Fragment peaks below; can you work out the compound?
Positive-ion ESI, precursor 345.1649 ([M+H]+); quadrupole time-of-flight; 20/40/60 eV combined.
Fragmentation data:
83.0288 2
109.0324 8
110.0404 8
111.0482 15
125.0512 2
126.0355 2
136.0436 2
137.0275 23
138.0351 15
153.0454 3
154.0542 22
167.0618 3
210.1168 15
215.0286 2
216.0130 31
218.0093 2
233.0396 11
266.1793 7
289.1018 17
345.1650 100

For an [M+H]+ ion, the uncharged species has mass 345.1649 - 1.0073 = 344.1576 Da.
Elemental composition C16H25FN2O3S (+1.8 ppm, RDBE 5), picked from 62 formulas within 10 ppm.
Reading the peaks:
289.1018 C12H18FN2O3S+, loss of butene (C4H8)
266.1793 C15H23FN2O+, loss of CH3O2S
216.0130 C8H7FNO3S+, loss of C8H19N
138.0351 C7H5FNO+, loss of C9H21NO2S
110.0404 C6H5FN+, loss of C10H21NO3S
Identification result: 4-fluoro-3-methanesulfonamido-N,N-bis(2-methylpropyl)benzamide (C16H25FN2O3S) with SMILES CC(C)CN(CC(C)C)C(=O)c1ccc(F)c(NS(C)(=O)=O)c1.
